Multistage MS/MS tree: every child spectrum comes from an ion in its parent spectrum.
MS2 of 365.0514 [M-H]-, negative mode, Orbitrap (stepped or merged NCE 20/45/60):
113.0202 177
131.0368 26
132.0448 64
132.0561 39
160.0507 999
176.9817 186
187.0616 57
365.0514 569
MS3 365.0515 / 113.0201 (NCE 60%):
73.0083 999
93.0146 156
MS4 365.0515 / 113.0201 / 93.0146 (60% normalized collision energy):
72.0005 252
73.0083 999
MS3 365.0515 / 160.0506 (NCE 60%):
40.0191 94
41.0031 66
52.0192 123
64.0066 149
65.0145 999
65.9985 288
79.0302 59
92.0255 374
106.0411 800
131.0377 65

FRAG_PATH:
C15H11F2N4O3S-, minus C9H8N4O3S gives C6H3F2-, minus FH gives C6H2F-
C15H11F2N4O3S-, minus C7H5F2NO2S gives C8H6N3O-
Question: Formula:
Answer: C15H12F2N4O3S
Question: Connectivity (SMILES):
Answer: c1(=O)c2c(nc3cc[nH]n13)CCN(S(=O)(=O)c1cc(F)cc(F)c1)C2
